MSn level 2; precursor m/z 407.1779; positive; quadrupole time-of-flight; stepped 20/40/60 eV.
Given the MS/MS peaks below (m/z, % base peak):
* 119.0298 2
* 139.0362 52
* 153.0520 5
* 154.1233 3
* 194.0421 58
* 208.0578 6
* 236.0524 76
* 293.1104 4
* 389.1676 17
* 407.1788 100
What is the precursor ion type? [M+H]+
Neutral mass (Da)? 406.1704
What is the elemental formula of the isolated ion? C21H25F2N2O4+
Base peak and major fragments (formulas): 389.1676 C21H23F2N2O3+; 293.1104 C15H15F2N2O2+; 236.0524 C12H8F2NO2+; 208.0578 C11H8F2NO+; 194.0421 C10H6F2NO+
Note: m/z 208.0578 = C11H8F2NO+
Losses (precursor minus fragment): H2O (water) to 389.1676
What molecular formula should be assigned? C21H24F2N2O4
Degree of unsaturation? 10
Moieties: amide, benzene ring, morpholine, aryl fluoride
Compound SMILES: C(Cc1ncc(-c2ccc(F)cc2F)o1)C(=O)N1CC(C)OC2(CCOCC2)C1
Identify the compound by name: 3-[5-(2,4-difluorophenyl)-1,3-oxazol-2-yl]-1-{2-methyl-1,9-dioxa-4-azaspiro[5.5]undecan-4-yl}propan-1-one
